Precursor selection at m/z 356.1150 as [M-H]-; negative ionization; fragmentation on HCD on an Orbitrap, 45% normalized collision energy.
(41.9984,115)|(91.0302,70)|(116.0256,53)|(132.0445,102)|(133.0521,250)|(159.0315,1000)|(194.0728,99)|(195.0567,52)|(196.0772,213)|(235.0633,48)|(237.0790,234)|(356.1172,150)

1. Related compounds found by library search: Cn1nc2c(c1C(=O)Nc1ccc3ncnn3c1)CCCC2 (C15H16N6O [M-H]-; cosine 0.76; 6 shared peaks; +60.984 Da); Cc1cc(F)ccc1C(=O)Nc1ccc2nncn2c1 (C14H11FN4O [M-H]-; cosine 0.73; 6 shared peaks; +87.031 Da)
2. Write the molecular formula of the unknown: C20H15N5O2
3. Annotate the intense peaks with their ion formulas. 237.0790 C13H9N4O-; 235.0633 C13H7N4O-; 196.0772 C13H10NO-; 159.0315 C7H3N4O-; 133.0521 C6H5N4-; 116.0256 C6H2N3-; 41.9984 CNO-
4. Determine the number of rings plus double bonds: 16
5. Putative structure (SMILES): O=C(Nc1ccccc1)c1cccc(C(=O)Nc2ccc3nncn3c2)c1
